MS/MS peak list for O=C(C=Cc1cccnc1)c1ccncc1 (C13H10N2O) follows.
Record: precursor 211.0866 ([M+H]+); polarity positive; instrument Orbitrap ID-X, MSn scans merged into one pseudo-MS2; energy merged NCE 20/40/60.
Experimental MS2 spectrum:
big peaks, >30%: 211.087 [C13H11N2O+], 104.049 [C7H6N+], 80.049 [C5H6N+]. mid-size peaks, 5-30%: 183.092 [C12H11N2+], 182.084 [C12H10N2+], 181.076 [C12H9N2+], 154.065, 140.049, 139.054, 132.044 [C8H6NO+], 105.057 [C7H7N+], 96.044, 95.049, 79.042 [C5H5N+], 51.023. small peaks, <5%: 192.068 [C13H8N2+], 168.068, 166.065, 156.081, 78.034 [C5H4N+].
